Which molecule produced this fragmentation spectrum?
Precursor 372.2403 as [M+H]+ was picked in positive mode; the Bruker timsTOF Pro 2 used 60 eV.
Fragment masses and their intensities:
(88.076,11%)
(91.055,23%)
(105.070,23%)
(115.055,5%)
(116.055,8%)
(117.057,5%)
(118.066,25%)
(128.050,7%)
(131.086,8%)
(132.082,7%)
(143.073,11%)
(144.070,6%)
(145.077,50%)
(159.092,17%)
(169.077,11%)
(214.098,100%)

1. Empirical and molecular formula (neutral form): C20H29N5O2
2. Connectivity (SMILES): Cc1ccc(-n2nc(C)c(C(=O)NCC(C)(C)N3CCOCC3)n2)c(C)c1
